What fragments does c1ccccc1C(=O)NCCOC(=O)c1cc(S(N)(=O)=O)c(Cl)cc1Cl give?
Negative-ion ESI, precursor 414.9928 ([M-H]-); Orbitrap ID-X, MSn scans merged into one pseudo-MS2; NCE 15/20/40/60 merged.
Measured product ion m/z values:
strong (>30%): 223.9331 77.9651 [NO2S-] 187.9566 159.9719
medium (5-30%): 267.9222 123.9954
weak (<5%): 414.9902 108.9846 [C6H2Cl-]
